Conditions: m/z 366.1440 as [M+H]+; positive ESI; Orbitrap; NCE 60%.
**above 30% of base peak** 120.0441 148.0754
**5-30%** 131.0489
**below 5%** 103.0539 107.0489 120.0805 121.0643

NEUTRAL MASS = 365.1376
PRECURSOR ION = C20H20N3O4+
FRAGMENTS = 148.0754 C9H10NO+, 131.0489 C9H7O+, 120.0805 C8H10N+, 120.0441 C7H6NO+, 103.0539 C8H7+
FORMULA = C20H19N3O4
RDBE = 13
GROUPS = lactam; benzene ring
SMILES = CCOc1ccccc1-c1noc(CN2C(=O)C(C)Oc3ccccc32)n1
NAME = 4-{[3-(2-ETHOXYPHENYL)-1,2,4-OXADIAZOL-5-YL]METHYL}-2-METHYL-3,4-DIHYDRO-2H-1,4-BENZOXAZIN-3-ONE
